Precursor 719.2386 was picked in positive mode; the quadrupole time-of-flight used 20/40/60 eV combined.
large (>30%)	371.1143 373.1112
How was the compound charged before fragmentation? [2M+Na]+. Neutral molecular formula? C18H21ClN2O3.
